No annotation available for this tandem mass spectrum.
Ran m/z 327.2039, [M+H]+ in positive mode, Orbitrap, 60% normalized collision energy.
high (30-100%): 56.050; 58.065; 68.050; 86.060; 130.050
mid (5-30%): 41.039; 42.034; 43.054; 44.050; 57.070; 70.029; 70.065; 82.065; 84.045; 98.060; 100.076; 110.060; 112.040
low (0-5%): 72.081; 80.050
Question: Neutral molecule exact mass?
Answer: 326.1954
Question: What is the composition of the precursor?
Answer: C15H27N4O4+
Question: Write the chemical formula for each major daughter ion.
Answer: 86.060 C4H8NO+; 68.050 C4H6N+; 58.065 C3H8N+
Question: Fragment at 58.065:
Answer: C3H8N+
Question: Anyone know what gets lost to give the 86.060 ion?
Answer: C11H19N3O3
Question: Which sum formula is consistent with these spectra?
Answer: C15H26N4O4
Question: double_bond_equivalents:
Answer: 5
Question: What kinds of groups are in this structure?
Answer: alcohol; carbamate; morpholine
Question: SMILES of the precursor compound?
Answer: OCc1cn(CC2CN(C(=O)OC(C)CC(C)C)CCO2)nn1
